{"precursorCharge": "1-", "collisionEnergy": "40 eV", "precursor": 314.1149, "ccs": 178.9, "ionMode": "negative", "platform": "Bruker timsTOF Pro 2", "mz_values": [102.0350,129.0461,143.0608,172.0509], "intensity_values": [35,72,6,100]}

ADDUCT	[M-H]-
FORMULA	C16H17N3O4
GROUPS	carboxylic acid, amide, benzene ring
SMILES	O=C(O)CC1(NC(=O)c2cnc3ccccc3n2)CCOCC1
